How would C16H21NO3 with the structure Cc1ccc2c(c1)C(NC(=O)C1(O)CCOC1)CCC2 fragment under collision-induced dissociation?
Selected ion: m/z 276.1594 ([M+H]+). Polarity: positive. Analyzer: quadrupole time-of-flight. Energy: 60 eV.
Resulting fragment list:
"Mass","int","label"
"145.102","0.25","C11H13+"
"143.086","0.07","C11H11+"
"130.078","0.53","C10H10+"
"129.070","0.42","C10H9+"
"128.063","0.19","C10H8+"
"117.071","0.15","C9H9+"
"115.055","0.31","C9H7+"
"105.071","1.00","C8H9+"
"103.055","0.08","C8H7+"
"91.055","0.14","C7H7+"
"79.055","0.11",""
"77.040","0.10","C6H5+"
